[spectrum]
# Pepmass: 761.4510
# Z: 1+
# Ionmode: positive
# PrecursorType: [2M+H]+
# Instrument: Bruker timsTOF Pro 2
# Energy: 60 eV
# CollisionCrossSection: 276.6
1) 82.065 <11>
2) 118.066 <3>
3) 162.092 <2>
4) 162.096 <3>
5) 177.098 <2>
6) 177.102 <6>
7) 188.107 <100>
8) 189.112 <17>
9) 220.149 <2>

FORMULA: C22H28N4O2
PRECURSOR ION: C44H57N8O4+
GROUPS: lactam, urea, benzene ring, piperidine
SMILES: CC(NC(=O)N1CCC(n2cccc2)CC1)c1ccc(N2CCCC2=O)cc1
NAME: N-{1-[4-(2-oxopyrrolidin-1-yl)phenyl]ethyl}-4-(1H-pyrrol-1-yl)piperidine-1-carboxamide
